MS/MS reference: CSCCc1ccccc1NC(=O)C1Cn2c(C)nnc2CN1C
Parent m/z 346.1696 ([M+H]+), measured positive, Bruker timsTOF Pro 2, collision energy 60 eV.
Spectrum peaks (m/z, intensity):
84.0561 56 C3H6N3+
96.0562 45 C4H6N3+
97.0636 29
110.0717 94 C5H8N3+
118.0653 28 C8H8N+
120.0812 34 C8H10N+
128.0502 100 C9H6N+
151.0980 81 C7H11N4+
CCS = 181.6
